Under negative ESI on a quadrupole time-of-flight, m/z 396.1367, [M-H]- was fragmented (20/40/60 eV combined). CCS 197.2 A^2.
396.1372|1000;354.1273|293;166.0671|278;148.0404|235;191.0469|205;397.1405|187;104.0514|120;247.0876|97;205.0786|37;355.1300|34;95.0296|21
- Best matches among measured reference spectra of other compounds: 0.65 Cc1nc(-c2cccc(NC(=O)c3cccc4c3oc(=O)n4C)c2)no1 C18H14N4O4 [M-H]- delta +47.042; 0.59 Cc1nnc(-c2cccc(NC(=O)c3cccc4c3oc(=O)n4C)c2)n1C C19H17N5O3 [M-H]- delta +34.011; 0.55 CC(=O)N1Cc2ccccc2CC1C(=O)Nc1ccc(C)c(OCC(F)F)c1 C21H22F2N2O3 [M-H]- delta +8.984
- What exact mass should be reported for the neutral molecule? 397.1438
- MolecularFormula: C21H20FN3O4
- Which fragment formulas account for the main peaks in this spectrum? 354.1273 C19H17FN3O3-; 247.0876 C16H11N2O-; 205.0786 C11H10FN2O-; 166.0671 C9H9FNO-; 148.0404 C8H6NO2-
- Output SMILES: CC(=O)N1CCC(NC(=O)c2cccc3c2oc(=O)n3C)c2ccc(F)cc2C1
